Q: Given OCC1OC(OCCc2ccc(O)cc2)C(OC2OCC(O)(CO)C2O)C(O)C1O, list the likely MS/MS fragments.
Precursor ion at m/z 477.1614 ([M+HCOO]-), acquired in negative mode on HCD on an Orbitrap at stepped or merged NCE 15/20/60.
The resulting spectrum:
```
(431.1536 | 1000)
(59.0135 | 798)
(99.0084 | 462)
(71.0135 | 396)
(89.0240 | 267)
(119.0499 | 217)
(113.0241 | 216)
(73.0291 | 173)
```
